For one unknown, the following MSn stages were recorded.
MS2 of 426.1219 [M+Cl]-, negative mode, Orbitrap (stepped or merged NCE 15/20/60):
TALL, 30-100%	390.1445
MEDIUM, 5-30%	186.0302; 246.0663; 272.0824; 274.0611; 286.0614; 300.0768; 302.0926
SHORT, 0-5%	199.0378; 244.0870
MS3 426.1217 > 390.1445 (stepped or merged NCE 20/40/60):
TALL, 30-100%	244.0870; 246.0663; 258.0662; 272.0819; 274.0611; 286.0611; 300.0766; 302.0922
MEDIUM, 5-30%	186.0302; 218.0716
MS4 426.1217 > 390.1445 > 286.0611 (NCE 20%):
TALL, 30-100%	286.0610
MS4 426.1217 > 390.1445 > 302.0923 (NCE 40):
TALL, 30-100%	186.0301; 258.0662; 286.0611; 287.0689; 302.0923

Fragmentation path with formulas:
C22H21ClN3O4- -(ClH)-> C22H20N3O4-
Formula: C22H21N3O4
Class: Benzodiazines
Name: Icotinib
Smiles: c1c(C#C)cccc1Nc1ncnc2cc3c(cc12)OCCOCCOCCO3
